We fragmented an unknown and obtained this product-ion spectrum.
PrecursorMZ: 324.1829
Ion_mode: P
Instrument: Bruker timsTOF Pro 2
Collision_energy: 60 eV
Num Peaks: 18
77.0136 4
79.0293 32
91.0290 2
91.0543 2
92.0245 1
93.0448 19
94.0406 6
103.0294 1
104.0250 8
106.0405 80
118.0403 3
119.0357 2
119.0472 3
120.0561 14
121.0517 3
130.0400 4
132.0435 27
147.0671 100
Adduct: [M+H]+
Formula: C18H21N5O
Groups: tertiary amine, aniline nitrogen, nitrile, benzene ring, morpholine
Smiles: CN(CC1OCCN(C)C1c1ccccc1)c1nccnc1C#N
